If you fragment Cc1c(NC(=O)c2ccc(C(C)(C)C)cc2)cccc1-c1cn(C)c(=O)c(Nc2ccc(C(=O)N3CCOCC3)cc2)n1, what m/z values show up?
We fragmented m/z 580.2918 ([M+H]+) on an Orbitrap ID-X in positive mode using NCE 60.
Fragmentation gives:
strong (>30%): 161.0961 [C11H13O+]
medium (5-30%): 511.2339 465.2288 [C29H29N4O2+] 146.0726 [C10H10O+] 145.0648 [C10H9O+] 105.0698
weak (<5%): 91.0541 [C7H7+] 159.0804 [C11H11O+] 70.0286 [C3H4NO+] 118.0776 [C9H10+] 57.0698 [C4H9+] 449.1979 [C28H25N4O2+] 493.2222 [C30H29N4O3+] 148.0393
